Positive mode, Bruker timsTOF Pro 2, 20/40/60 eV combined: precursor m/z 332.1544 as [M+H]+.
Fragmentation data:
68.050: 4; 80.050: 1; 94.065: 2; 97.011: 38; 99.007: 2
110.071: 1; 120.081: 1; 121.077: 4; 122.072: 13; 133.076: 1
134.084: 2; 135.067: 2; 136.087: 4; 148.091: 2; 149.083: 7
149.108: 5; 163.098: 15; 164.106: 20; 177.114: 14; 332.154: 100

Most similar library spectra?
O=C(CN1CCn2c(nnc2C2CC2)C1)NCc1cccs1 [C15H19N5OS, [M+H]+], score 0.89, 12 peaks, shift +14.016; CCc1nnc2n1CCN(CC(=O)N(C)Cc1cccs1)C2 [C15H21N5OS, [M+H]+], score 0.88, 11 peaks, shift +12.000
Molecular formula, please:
C16H21N5OS
Major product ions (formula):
177.114 C9H13N4+, 163.098 C8H11N4+, 149.083 C7H9N4+, 122.072 C6H8N3+, 97.011 C5H5S+
Please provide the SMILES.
CN(Cc1ccsc1)C(=O)CN1CCn2c(nnc2C2CC2)C1
